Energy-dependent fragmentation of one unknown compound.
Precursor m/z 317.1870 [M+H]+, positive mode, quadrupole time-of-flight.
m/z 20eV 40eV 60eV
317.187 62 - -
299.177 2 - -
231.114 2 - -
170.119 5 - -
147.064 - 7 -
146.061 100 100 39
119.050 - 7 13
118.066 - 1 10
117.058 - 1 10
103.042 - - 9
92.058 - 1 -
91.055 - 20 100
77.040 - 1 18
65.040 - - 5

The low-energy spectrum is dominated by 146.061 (C9H8NO+), the high-energy spectrum by 91.055 (C7H7+).
FRAGMENTS	146.061 C9H8NO+, 119.050 C8H7O+, 118.066 C8H8N+, 91.055 C7H7+, 77.040 C6H5+
FORMULA	C18H24N2O3
SMILES	COc1ccc(CN2CCOCC2C2CCCC2O)cc1C#N
